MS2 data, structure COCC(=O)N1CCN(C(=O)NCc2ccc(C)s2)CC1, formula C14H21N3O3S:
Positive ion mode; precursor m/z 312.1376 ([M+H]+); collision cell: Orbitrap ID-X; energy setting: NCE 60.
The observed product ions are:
TALL | 111.0261 [C6H7S+]
MEDIUM | 45.0334 [C2H5O+],67.0540,78.0462,95.0489 [C6H7O+],125.0707 [C6H9N2O+]
SHORT | 44.9792
